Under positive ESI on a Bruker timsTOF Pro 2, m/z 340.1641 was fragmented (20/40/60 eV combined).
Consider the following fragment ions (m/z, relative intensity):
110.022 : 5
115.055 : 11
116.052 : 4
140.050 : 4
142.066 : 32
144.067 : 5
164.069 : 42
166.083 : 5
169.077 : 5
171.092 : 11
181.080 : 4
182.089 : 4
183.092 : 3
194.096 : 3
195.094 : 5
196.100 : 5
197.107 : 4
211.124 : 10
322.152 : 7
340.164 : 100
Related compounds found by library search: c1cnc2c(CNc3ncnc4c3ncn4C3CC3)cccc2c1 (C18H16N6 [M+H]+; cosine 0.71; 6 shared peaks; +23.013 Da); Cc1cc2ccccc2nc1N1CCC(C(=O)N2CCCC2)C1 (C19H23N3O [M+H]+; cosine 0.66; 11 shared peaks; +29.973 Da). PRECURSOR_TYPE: [M+H]+. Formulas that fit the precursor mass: C17H20F3N3O (+2.9 ppm), C11H22F5N3O3 (-3.9 ppm), C11H22FN5O6 (+4.2 ppm), C19H21N3O3 (-4.3 ppm); 43 CHNOPSFCl formulas within 10 ppm. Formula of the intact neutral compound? C17H20F3N3O. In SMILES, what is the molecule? C(N1CCC(CNc2nc3ccccc3cc2CO)C1)C(F)(F)F.
